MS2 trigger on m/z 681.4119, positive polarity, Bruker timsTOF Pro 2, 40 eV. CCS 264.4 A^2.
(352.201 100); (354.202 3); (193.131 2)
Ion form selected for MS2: [2M+Na]+. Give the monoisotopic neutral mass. 329.2103. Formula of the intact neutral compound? C19H27N3O2. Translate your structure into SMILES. CC(NC(=O)NC1Cc2ccccc2C1)C(=O)N1CCCCC1C.
